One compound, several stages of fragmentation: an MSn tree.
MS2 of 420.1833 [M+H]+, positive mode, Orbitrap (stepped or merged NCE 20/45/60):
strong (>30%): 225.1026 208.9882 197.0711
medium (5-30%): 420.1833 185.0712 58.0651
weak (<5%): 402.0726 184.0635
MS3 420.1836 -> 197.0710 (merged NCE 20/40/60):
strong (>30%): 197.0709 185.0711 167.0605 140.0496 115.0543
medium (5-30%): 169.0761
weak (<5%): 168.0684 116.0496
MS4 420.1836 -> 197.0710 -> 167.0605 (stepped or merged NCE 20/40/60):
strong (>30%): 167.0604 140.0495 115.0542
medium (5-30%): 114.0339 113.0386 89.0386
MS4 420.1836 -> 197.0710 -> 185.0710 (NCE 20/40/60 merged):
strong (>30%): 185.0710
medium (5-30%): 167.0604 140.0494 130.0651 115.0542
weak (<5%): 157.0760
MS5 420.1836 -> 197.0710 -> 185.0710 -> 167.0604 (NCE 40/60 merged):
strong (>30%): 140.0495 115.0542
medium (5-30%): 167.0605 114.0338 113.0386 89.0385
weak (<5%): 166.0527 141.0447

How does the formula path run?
C25H27ClN3O+ -(C13H18ClN)-> C12H9N2O+ -(CH2O)-> C11H7N2+
C25H27ClN3O+ -(C13H18ClN)-> C12H9N2O+ -(C)-> C11H9N2O+ -(H2O)-> C11H7N2+
FORMULA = C25H26ClN3O
SMILES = O=c1c2cccn2c2ccccc2n1CCCN1CCC(c2ccc(Cl)cc2)CC1
